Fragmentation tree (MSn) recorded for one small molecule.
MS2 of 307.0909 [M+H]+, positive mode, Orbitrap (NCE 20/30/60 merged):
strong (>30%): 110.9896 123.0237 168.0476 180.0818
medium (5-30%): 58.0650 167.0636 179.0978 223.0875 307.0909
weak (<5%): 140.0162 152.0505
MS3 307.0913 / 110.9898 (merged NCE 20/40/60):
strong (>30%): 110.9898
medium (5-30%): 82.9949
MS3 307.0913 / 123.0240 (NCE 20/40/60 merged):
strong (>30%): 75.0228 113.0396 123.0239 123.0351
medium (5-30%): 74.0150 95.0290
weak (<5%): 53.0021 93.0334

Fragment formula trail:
C15H16FN2O2S+, minus C10H13FN2O gives C5H3OS+
C15H16FN2O2S+, minus C8H12N2OS gives C7H4FO+
Formula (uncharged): C15H15FN2O2S. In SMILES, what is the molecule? c1csc(C(=O)NCCCNC(=O)c2ccccc2F)c1.
